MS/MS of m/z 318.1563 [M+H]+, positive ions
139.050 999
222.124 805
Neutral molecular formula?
C15H19N5O3
What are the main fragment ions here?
222.124 C11H16N3O2+, 139.050 C6H7N2O2+
Anyone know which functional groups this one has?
amide, methoxy, piperidine, pyrazole, pyrimidine
Which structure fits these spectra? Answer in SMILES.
COc1nn(C)cc1C(=O)N1CCCC(Oc2ccncn2)C1
Instrument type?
Orbitrap ID-X
Which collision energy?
NCE 20%
